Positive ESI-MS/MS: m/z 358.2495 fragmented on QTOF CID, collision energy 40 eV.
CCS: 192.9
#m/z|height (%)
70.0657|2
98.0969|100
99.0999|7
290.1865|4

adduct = [M+H]+
formula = C21H31N3O2
fragments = 290.1865 C16H24N3O2+; 98.0969 C6H12N+
rdbe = 8
groups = amide, tertiary amine, aniline nitrogen, benzene ring, piperidine
smiles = Cc1ccc(NC2COC3(CCC3)C2)cc1NC(=O)CN1CCCCC1
name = N-[2-methyl-5-({5-oxaspiro[3.4]octan-7-yl}amino)phenyl]-2-(piperidin-1-yl)acetamide
